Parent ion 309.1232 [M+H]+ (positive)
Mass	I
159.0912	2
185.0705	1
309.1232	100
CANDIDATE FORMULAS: C18H16N2O3 (-0.5 ppm), C9H18FN6O3P (-0.9 ppm), C15H20ClF3O (+1.4 ppm), C10H20N4O5S (+1.6 ppm), C13H25ClN2S2 (+3.7 ppm); 22 CHNOPSFCl formulas within 5 ppm
FORMULA: C18H16N2O3
GROUPS: ester, methoxy, benzene ring, pyrazole
SMILES: c1cc(OC)ccc1OC(=O)c1cnn(-c2ccccc2)c1C
INSTRUMENT: Orbitrap ID-X
COLLISION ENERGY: NCE 20%
